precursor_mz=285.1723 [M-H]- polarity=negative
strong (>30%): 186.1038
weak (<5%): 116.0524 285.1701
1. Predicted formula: C16H22N4O
2. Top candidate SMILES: Cc1cccc(-c2nc(C)nn2CC(=O)NCC(C)C)c1
3. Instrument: Bruker timsTOF Pro 2
4. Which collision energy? 20 eV
5. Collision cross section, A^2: 177.5
